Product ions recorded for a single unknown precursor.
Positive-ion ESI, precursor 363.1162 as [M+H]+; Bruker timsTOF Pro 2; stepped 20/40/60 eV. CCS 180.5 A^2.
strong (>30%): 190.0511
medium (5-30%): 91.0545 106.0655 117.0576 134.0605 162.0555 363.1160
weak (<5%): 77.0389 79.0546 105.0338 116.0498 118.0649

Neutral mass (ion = [M+H]+): 363.1162 - 1.0073 = 362.1089 Da.
Accurate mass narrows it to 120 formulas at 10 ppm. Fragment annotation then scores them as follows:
C13H14N8O5 +0.6 ppm, 100%
C14H18N8S2 -1.8 ppm, 100%
C18H16F2N2O4 +3.1 ppm, 100%
C18H16F2N2O4 and C13H14N8O5 explain the fragments about equally well. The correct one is C18H16F2N2O4 (+3.1 ppm, RDBE 11).
Formulas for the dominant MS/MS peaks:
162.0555 C9H8NO2+, loss of C9H9F2NO2
134.0605 C8H8NO+, loss of C10H9F2NO3
117.0576 C8H7N+, loss of C10H10F2NO4
106.0655 C7H8N+, loss of C11H9F2NO4
91.0545 C7H7+, loss of C11H10F2N2O4
Substructure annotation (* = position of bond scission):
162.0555 *c1cccc(N2CCOC2=O)c1
This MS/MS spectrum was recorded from O=C(Nc1ccccc1OCC(F)F)c1cccc(N2CCOC2=O)c1, which has the formula C18H16F2N2O4.
